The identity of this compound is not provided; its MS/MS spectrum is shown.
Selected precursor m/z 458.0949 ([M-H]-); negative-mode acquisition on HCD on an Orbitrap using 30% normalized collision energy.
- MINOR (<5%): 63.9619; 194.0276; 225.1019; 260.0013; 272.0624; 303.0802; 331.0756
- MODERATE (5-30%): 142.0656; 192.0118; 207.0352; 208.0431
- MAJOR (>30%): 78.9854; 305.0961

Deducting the [M-H]- adduct from the precursor gives 458.0949 + 1.0073 = 459.1022 Da.
Of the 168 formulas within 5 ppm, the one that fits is C22H22ClN3O4S (+0.5 ppm, RDBE 13).
Reading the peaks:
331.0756 C16H15N2O4S-, loss of C6H6ClN
305.0961 C15H17N2O3S-, loss of C7H4ClNO
303.0802 C15H15N2O3S-, loss of C7H6ClNO
208.0431 C10H10NO2S-, loss of C12H11ClN2O2
192.0118 C9H6NO2S-, loss of C13H15ClN2O2
78.9854 CH3O2S-, loss of C21H18ClN3O2
63.9619 O2S-, loss of C22H21ClN3O2
Fragment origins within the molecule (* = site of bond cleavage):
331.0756 *C(=O)CS(=O)(=O)c1cn(CC(=O)N2CCCC2)c2ccccc12
305.0961 *CS(=O)(=O)c1cn(CC(=O)N2CCCC2)c2ccccc12
303.0802 *CS(=O)(=O)c1cn(CC(=O)N2CCCC2)c2ccccc12
208.0431 *Cn1cc(S(=O)(=O)C*)c2ccccc21
Result: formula C22H22ClN3O4S, SMILES O=S(=O)(CC(=O)Nc1cccc(Cl)c1)c1cn(CC(=O)N2CCCC2)c2ccccc12
